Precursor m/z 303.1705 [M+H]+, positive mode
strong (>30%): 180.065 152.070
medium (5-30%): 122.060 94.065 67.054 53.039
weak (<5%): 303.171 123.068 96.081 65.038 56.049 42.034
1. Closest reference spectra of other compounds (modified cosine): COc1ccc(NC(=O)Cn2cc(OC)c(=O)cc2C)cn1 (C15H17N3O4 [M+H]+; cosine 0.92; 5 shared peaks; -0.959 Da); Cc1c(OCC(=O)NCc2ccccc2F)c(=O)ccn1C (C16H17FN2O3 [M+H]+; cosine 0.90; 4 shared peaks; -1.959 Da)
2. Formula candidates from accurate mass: C8H24FN6O3P (+0.2 ppm), C9H24ClFN6O2 (-0.4 ppm), C17H22N2O3 (+0.6 ppm), C15H27O4P (-4.9 ppm), C12H22F4N2O2 (+4.9 ppm); 13 CHNOPSFCl formulas within 5 ppm
3. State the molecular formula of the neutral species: C17H22N2O3
4. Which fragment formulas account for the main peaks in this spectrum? 180.065 C9H10NO3+; 152.070 C8H10NO2+; 122.060 C7H8NO+; 67.054 C5H7+; 53.039 C4H5+
5. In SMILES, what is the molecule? C1C2C=CC1C(CNC(=O)Cn1cc(OC)c(=O)cc1C)C2
6. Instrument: Orbitrap ID-X, MSn scans merged into one pseudo-MS2
7. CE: merged NCE 20/30/40/60
